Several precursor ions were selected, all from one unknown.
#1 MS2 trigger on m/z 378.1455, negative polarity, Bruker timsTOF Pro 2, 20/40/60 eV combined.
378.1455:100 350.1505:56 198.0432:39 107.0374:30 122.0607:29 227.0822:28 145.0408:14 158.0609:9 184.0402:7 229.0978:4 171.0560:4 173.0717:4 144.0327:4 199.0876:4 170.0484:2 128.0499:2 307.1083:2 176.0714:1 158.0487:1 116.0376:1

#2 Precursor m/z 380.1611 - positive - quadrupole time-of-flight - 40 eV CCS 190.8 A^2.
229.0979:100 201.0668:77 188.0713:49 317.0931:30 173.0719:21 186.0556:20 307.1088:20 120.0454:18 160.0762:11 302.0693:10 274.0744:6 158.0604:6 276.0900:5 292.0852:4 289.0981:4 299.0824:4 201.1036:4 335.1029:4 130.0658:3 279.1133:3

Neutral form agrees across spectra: 379.1528 from 378.1455 as [M-H]-; 379.1538 from 380.1611 as [M+H]+.
FORMULA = C21H21N3O4
FRAGMENTS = from the [M+H]+ precursor, 317.0931 C19H13N2O3+; 229.0979 C13H13N2O2+; 201.0668 C11H9N2O2+; 188.0713 C11H10NO2+; 173.0719 C10H9N2O+
CLASS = Organic acids and derivatives / Carboxylic acids and derivatives
SMILES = CCN1C(=O)c2ccccc2N2C(=O)CCC12C(=O)Nc1cccc(OC)c1
